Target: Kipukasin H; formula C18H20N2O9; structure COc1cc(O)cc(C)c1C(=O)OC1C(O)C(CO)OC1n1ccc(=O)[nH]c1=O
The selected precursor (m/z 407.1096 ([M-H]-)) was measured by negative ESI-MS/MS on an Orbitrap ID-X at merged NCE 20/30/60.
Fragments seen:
- BIG PEAKS [30-100%]: 111.020 [C4H3N2O2-]; 122.037 [C7H6O2-]; 181.050 [C9H9O4-]
- MID-SIZE PEAKS [5-30%]: 41.998 [CNO-]; 137.061 [C8H9O2-]
- SMALL PEAKS [0-5%]: 225.051 [C9H9N2O5-]; 407.107 [C18H19N2O9-]
